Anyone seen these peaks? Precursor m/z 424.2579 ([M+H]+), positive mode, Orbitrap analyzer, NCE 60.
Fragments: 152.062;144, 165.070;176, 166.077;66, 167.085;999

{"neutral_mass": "423.2522", "precursor_ion": "C25H34N3O3+", "fragments": "167.085 C13H11+, 166.077 C13H10+, 165.070 C13H9+", "formula": "C25H33N3O3", "rdbe": "11", "groups": "ester; methoxy; tertiary amine; urea; benzene ring; piperazine", "smiles": "CCC(C)C(NC(=O)N1CCN(C(c2ccccc2)c2ccccc2)CC1)C(=O)OC"}
